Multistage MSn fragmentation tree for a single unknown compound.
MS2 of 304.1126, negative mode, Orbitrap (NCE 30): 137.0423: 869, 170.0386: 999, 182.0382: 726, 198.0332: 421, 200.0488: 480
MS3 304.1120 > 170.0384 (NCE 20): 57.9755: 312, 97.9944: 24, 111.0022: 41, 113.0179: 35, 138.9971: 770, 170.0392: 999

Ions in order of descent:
C15H18N3O2S- -(C9H10O)-> C6H8N3OS-
adduct: [M-H]-
formula: C15H19N3O2S
smiles: CNC(=O)Cn1c(CO)cnc1SCc1ccccc1C
